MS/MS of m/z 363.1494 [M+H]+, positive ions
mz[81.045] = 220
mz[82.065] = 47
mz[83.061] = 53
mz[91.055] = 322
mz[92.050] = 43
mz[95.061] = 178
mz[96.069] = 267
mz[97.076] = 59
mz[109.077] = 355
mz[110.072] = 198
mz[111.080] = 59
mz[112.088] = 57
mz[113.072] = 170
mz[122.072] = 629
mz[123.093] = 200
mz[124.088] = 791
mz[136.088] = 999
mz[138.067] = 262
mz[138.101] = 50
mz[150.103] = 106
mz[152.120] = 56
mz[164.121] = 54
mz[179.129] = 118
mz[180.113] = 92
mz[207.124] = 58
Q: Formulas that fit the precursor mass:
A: C19H23ClF4 (-0.9 ppm), C17H22N4O3S (+2.4 ppm), C20H18F4N2 (+4.2 ppm); 93 CHNOPSFCl formulas within 10 ppm
Q: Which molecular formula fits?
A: C17H22N4O3S
Q: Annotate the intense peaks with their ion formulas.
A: 136.088 C7H10N3+; 124.088 C6H10N3+; 122.072 C6H8N3+; 109.077 C6H9N2+; 91.055 C7H7+
Q: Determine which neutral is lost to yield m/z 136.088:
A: C10H13NO3S
Q: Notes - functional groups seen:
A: lactam, sulfonamide, benzene ring, pyrazole
Q: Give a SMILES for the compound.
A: Cc1cc(N2CCCC(NS(=O)(=O)Cc3ccccc3)C2=O)n(C)n1
Q: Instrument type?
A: Bruker timsTOF Pro 2
Q: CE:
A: 60 eV
Q: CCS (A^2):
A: 183.7
